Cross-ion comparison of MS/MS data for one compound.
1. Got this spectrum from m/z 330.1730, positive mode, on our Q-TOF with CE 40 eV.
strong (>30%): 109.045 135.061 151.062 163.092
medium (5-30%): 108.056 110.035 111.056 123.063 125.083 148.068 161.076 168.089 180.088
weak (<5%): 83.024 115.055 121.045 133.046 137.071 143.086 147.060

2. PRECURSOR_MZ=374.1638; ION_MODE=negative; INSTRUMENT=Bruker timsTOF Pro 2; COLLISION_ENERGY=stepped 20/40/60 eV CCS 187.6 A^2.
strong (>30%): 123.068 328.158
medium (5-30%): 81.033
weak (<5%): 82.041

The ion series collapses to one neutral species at 329.1657 from 330.1730 as [M+H]+; 329.1656 from 374.1638 as [M+HCOO]-.
1. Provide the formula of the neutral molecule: C17H20FN5O
2. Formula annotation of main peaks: from the [M+HCOO]- precursor, 328.158 C17H19FN5O-, 123.068 C5H7N4-, 82.041 C3H4N3-, 81.033 C5H5O-
3. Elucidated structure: C1CC1(CNC(=O)N1CCn2ncnc2C1)Cc1ccc(F)cc1
4. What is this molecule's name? N-({1-[(4-fluorophenyl)methyl]cyclopropyl}methyl)-5H,6H,7H,8H-[1,2,4]triazolo[1,5-a]pyrazine-7-carboxamide
